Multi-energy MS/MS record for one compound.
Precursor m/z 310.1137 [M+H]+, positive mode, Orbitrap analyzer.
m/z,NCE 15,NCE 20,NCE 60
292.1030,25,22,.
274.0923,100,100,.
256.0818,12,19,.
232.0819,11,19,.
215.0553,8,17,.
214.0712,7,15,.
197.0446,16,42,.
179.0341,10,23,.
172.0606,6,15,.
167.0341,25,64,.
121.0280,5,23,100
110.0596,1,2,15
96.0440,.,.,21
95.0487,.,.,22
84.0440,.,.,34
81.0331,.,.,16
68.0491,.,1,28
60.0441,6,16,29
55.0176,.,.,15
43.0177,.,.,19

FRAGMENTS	292.1030 C11H18NO8+, 274.0923 C11H16NO7+, 256.0818 C11H14NO6+, 232.0819 C9H14NO6+, 215.0553 C9H11O6+, 214.0712 C9H12NO5+, 197.0446 C9H9O5+, 172.0606 C7H10NO4+
FORMULA	C11H19NO9
NAME	N-acetylneuraminic acid
SMILES	CC(=O)NC1C(O)CC(O)(C(=O)O)OC1C(O)C(O)CO
REPORTED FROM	Homo sapiens
